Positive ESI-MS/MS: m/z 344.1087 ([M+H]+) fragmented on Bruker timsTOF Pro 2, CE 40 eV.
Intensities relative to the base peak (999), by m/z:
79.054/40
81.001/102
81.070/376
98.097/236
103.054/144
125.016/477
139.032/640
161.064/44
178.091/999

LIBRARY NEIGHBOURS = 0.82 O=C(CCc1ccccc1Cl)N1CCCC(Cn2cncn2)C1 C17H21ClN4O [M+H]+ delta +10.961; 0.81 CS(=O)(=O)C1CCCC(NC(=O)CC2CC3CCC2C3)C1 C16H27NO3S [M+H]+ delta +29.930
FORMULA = C16H22ClNO3S
NAME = 3-(4-chlorophenyl)-N-[(1R,2R)-2-methanesulfonylcyclohexyl]propanamide
SMILES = CS(=O)(=O)C1CCCCC1NC(=O)CCc1ccc(Cl)cc1
